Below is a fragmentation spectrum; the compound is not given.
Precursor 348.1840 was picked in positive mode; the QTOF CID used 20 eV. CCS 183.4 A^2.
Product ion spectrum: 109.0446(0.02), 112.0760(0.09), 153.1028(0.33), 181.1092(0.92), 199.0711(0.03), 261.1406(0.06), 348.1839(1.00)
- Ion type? [M+H]+
- Proposed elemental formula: C17H22FN5O2
- In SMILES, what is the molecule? CN(Cc1ccccc1F)C(=O)CN1CCC(O)(Cn2ccnn2)C1
- Best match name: N-[(2-fluorophenyl)methyl]-2-{3-hydroxy-3-[(1H-1,2,3-triazol-1-yl)methyl]pyrrolidin-1-yl}-N-methylacetamide
